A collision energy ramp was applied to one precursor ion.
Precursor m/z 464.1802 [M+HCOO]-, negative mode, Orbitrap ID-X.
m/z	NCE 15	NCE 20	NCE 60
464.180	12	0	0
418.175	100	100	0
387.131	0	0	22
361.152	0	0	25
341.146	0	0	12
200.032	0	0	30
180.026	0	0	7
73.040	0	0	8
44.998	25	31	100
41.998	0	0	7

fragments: 418.175 C22H23F3N3O2-; 387.131 C21H18F3N2O2-
formula: C22H24F3N3O2
smiles: CNC(=O)N1CCCC(c2cccc(C(=O)NCc3ccc(C(F)(F)F)cc3)c2)C1
name: N-METHYL-3-[3-({[4-(TRIFLUOROMETHYL)PHENYL]METHYL}CARBAMOYL)PHENYL]PIPERIDINE-1-CARBOXAMIDE
